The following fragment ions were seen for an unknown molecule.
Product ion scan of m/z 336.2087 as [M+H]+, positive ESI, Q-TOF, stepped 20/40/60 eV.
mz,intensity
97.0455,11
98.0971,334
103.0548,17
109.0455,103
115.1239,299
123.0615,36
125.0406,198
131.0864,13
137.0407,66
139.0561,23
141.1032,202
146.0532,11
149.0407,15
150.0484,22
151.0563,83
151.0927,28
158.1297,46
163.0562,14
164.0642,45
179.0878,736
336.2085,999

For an [M+H]+ ion, the uncharged species has mass 336.2087 - 1.0073 = 335.2014 Da.
Only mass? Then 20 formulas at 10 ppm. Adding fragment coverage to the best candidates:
C18H26FN3O2 +1.5 ppm, 100%
C13H27ClFN7 +4.1 ppm, 78%
C11H23F2N9O +6.1 ppm, 59%
The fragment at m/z 141.1032 argues against C13H27ClFN7, since only C18H26FN3O2 gives a fit, namely C7H13N2O+.
The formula C18H26FN3O2 best accounts for the observed fragments, at +1.5 ppm and RDBE 7.
Peak-by-peak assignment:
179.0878 C11H12FO+, loss of C7H15N3O
158.1297 C7H16N3O+, loss of C11H11FO
151.0563 C9H8FO+, loss of C9H19N3O
141.1032 C7H13N2O+, loss of C11H14FNO
137.0407 C8H6FO+, loss of C10H21N3O
125.0406 C7H6FO+, loss of C11H21N3O
115.1239 C6H15N2+, loss of C12H12FNO2
109.0455 C7H6F+, loss of C11H21N3O2; fluorobenzyl
98.0971 C6H12N+, loss of C12H15FN2O2
Annotation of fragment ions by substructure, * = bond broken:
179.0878 *C1CC(C)(C)Oc2cc(F)ccc21
158.1297 *NC(=O)NCC1CCCN1C
151.0563 *c1ccc(F)cc1OC(*)(C)C
141.1032 *C(=O)NCC1CCCN1C
Output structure CN1CCCC1CNC(=O)NC1CC(C)(C)Oc2cc(F)ccc21, formula C18H26FN3O2.
Be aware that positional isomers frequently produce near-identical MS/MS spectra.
